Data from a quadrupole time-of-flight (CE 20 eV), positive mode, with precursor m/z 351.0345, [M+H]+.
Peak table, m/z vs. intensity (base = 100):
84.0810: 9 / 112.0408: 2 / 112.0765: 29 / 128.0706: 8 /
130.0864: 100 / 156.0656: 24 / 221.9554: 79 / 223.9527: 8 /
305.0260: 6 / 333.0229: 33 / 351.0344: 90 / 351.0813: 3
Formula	C15H15BrN2O3
Smiles	c1(Br)ccc2cc(C(=O)N3CCCC(C(=O)O)C3)[nH]c2c1
